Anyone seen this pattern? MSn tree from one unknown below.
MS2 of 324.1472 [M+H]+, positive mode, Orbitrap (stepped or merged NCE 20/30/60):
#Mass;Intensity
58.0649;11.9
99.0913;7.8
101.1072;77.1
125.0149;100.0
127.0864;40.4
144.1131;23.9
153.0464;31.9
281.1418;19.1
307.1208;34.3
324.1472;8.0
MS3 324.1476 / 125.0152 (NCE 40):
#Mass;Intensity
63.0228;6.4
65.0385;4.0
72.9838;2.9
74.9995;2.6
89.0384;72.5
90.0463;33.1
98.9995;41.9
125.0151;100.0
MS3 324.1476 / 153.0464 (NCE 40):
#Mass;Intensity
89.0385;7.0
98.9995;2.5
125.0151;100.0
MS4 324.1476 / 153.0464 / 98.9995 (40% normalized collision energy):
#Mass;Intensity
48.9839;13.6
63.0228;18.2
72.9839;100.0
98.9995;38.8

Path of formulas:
C16H23ClN3O2+, minus C9H17N3O2 gives C7H6Cl+
C16H23ClN3O2+, minus C7H13N3O2 gives C9H10Cl+, minus C4H6 gives C5H4Cl+
{"formula": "C16H22ClN3O2", "smiles": "CC(Cc1cccc(Cl)c1)C(=O)N1CCCN(C(N)=O)CC1"}
